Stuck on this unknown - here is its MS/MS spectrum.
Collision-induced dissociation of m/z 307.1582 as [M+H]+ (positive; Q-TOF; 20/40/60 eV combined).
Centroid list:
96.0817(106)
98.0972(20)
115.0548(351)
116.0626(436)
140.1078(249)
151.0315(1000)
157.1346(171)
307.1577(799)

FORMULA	C17H23ClN2O
SMILES	O=C(CC1CCCNCC1)NC1CCc2cc(Cl)ccc21
